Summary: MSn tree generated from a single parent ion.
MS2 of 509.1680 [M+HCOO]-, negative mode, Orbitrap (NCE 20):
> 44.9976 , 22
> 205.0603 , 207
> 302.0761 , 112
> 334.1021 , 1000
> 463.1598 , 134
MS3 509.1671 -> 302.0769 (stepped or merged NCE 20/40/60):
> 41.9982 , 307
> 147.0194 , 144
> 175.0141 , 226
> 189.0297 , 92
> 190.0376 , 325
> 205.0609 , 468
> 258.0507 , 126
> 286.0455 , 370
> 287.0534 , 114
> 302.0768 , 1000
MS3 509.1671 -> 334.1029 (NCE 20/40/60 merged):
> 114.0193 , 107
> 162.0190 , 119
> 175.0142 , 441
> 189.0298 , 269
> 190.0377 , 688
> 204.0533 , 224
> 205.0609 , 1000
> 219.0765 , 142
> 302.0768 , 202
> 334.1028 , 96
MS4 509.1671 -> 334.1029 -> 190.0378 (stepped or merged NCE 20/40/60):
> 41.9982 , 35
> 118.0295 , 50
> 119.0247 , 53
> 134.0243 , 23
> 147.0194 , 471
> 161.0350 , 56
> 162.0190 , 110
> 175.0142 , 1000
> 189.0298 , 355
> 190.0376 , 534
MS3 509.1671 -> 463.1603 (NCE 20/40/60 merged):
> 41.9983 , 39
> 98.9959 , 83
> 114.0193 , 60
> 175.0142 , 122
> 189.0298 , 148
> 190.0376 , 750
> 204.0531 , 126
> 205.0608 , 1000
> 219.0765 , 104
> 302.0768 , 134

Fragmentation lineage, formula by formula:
C25H25N4O8- -(C11H13NO3)-> C14H12N3O5-
C25H25N4O8- -(C10H9NO2)-> C15H16N3O6- -(C6H10NO3)-> C9H6N2O3-
C25H25N4O8- -(CH2O2)-> C24H23N4O6-
Composition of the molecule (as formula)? C24H24N4O6. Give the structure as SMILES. COC(=O)C(Cc1c[nH]c2ccccc12)NC(=O)Cn1cnc2cc(OC)c(OC)cc2c1=O.
